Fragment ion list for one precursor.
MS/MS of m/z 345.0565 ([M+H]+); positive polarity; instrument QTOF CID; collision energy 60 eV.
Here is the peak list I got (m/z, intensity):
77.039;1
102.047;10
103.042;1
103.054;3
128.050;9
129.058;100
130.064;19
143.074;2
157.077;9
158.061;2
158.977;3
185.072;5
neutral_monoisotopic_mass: 344.0483. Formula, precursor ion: C18H15Cl2N2O+. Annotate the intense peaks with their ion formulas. 158.977 C7H5Cl2+, 157.077 C10H9N2+, 129.058 C9H7N+, 128.050 C9H6N+. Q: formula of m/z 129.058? C9H7N+. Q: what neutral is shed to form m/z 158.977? C11H10N2O. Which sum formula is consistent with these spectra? C18H14Cl2N2O. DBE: 12. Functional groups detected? amide, benzene ring, pyridine, aryl chloride. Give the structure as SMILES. CN(Cc1ccc(Cl)cc1Cl)C(=O)c1ccc2ncccc2c1. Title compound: N-[(2,4-dichlorophenyl)methyl]-N-methylquinoline-6-carboxamide.
